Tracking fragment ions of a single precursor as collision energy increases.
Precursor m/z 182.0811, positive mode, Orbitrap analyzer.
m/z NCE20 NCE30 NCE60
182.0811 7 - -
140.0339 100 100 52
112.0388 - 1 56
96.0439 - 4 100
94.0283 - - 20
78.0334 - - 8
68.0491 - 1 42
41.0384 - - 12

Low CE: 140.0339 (C6H6NO3+) most intense. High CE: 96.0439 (C5H6NO+) most intense.
adduct: [M+H]+
fragments: 140.0339 C6H6NO3+, 112.0388 C5H6NO2+, 96.0439 C5H6NO+, 94.0283 C5H4NO+, 68.0491 C4H6N+, 41.0384 C3H5+
formula: C9H11NO3
smiles: CC(C)Oc1cncc(C(=O)O)c1
name: 5-Isopropoxynicotinic acid
